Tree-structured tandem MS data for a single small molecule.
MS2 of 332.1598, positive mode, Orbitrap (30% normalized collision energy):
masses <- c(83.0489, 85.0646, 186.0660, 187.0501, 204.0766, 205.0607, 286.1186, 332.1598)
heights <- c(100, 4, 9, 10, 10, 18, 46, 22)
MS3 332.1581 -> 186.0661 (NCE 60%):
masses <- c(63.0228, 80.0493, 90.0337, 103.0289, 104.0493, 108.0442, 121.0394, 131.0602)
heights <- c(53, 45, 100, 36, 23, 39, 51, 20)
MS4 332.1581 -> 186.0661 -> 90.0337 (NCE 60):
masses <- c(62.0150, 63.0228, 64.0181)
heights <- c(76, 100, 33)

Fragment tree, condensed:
C17H22N3O4+ -(C7H14O3)-> C10H8N3O+ -(C4H4N2O)-> C6H4N+
1. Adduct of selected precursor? [M+H]+
2. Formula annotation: C17H21N3O4
3. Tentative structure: CCOC1COCCC1NC(=O)c1cccn2c(=O)cc(C)nc12
